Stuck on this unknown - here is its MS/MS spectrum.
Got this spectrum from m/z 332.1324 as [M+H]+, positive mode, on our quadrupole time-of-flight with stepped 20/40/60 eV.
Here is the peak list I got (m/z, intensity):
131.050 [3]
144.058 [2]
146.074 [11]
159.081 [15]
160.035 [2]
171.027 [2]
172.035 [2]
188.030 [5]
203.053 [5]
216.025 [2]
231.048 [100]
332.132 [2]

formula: C18H21NO3S
smiles: COc1ccc(-c2cc(C(=O)NC3CCOCC3)sc2C)cc1
